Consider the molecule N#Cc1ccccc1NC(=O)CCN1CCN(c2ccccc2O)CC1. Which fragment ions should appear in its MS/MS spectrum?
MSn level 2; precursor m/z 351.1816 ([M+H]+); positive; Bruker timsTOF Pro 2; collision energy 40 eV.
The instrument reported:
s (over 30%)	191.1186 [C11H15N2O+],148.0764 [C9H10NO+],176.0954 [C10H12N2O+]
m (5 to 30%)	120.0452 [C7H6NO+],70.0661 [C4H8N+],160.0764 [C10H10NO+],82.0657 [C5H8N+]
Ion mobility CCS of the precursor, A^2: 185.4
